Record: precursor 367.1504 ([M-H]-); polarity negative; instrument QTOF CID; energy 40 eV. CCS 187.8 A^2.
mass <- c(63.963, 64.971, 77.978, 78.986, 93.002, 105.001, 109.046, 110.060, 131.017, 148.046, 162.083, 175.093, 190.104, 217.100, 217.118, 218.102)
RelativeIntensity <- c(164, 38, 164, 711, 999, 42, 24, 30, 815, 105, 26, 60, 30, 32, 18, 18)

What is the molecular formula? C18H25FN2O3S
Canonical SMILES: C1CCS(=O)(=O)CC1NC(=O)N1CCCC1(C)Cc1ccc(F)cc1
